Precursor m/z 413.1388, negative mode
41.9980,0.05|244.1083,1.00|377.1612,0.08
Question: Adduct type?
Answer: [M+Cl]-
Question: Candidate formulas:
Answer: C12H24FN8O3P (+0.3 ppm), C21H22N4O3 (+0.6 ppm), C14H28F2O9 (-2.0 ppm), C17H31Cl2F3O (-2.7 ppm), C16H31ClN4S2 (+4.1 ppm); 44 CHNOPSFCl formulas within 5 ppm
Question: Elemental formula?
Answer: C21H22N4O3
Question: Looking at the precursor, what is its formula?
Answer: C21H22ClN4O3-
Question: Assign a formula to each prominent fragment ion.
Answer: 377.1612 C21H21N4O3-, 244.1083 C13H14N3O2-, 41.9980 CNO-
Question: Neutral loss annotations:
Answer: ClH (hydrogen chloride) to 377.1612
Question: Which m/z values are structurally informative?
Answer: 41.9980 = cyanate
Question: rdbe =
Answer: 13
Question: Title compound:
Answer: Finerenone
Question: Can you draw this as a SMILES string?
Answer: CCOc1ncc(C)c2c1C(c1ccc(C#N)cc1OC)C(C(N)=O)=C(C)N2
Question: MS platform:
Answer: Orbitrap ID-X
Question: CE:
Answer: NCE 20
